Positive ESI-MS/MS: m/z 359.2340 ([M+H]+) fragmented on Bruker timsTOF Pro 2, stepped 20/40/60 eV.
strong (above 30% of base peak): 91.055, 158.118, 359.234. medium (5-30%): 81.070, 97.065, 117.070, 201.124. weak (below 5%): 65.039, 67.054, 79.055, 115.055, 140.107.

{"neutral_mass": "358.2256", "precursor_ion": "C21H31N2O3+", "fragments": "201.124 C9H17N2O3+; 158.118 C8H16NO2+; 91.055 C7H7+", "formula": "C21H30N2O3", "rdbe": "8", "groups": "urea; benzene ring; morpholine", "smiles": "O=C(NC(CC1CCC1)c1ccccc1)N1CCOC2(CCOCC2)C1"}
